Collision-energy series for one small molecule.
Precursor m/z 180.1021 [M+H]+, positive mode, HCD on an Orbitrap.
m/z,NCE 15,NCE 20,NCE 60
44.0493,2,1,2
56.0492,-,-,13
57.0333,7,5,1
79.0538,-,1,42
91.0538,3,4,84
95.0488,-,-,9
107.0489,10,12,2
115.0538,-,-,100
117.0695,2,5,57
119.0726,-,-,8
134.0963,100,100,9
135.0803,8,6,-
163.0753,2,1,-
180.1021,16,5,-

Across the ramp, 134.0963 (C9H12N+) is the base peak at the low end and 115.0538 (C9H7+) at the high end.
FORMULA	C10H13NO2
SMILES	CC(c1ccccc1)C(N)C(=O)O
NAME	2-amino-3-phenylbutanoic acid
